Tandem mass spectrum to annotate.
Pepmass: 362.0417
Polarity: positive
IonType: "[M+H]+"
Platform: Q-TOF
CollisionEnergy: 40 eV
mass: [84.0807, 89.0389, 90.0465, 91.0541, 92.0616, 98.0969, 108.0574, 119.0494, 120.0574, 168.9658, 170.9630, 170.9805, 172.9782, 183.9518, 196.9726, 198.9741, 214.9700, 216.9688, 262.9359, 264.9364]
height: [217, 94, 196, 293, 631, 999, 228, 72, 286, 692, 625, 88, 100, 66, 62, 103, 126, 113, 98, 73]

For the [M+H]+ case the neutral comes to 362.0417 - 1.0073 = 361.0344 Da.
Allowing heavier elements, C14H20BrNO3S fits at -0.8 ppm (RDBE 5).
Reading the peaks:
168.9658 C7H6Br+, loss of C7H15NO3S
120.0574 C8H8O+, loss of C6H13BrNO2S
98.0969 C6H12N+, loss of C8H9BrO3S
92.0616 C7H8+, loss of C7H13BrNO3S
91.0541 C7H7+, loss of C7H14BrNO3S
For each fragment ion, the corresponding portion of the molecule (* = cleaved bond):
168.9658 *c1cc(C)c(Br)cc1*
120.0574 *c1cc(*)c(OC)cc1C
98.0969 *N1CCC(C)CC1
Our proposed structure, COc1cc(C)c(Br)cc1S(=O)(=O)N1CCC(C)CC1, matches the formula C14H20BrNO3S.
